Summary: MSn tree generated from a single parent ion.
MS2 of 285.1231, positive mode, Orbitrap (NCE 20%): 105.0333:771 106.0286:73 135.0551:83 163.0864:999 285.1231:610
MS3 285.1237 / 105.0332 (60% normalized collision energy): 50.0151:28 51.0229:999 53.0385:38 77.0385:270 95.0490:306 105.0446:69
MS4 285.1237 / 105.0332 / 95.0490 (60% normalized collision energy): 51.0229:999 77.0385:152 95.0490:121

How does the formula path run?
C16H17N2O3+, minus C9H12N2O2 gives C7H5O+
{"adduct": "[M+H]+", "formula": "C16H16N2O3", "smiles": "c1ccccc1C(=O)OCCCNC(=O)c1ccncc1"}
